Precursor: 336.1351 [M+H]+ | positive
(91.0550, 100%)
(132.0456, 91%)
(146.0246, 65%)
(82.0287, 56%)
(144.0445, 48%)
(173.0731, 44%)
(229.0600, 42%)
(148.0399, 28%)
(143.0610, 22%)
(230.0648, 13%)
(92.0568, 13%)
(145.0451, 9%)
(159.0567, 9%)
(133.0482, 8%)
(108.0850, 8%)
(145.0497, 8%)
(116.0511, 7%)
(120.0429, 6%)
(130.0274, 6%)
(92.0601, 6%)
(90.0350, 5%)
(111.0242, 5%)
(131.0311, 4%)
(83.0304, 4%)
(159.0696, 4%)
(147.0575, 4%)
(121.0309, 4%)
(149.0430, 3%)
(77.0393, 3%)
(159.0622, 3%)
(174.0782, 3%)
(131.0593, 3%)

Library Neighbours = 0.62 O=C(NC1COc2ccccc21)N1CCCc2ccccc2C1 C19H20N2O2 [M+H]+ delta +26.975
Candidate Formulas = C12H22F4NO3P (+1.4 ppm), C8H20ClF2N7O3 (-1.8 ppm), C19H17N3O3 (+2.5 ppm), C9H24ClFN5O3P (-3.3 ppm), C10H20F3N3O6 (-7.7 ppm); 60 CHNOPSFCl formulas within 10 ppm
Formula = C19H17N3O3
Rdbe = 13
Smiles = c1ccc(C(=O)NCc2ccccc2)c(NC(=O)c2cc(C)no2)c1
Instrument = Bruker timsTOF Pro 2
Collision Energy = 40 eV
Ccs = 257.4
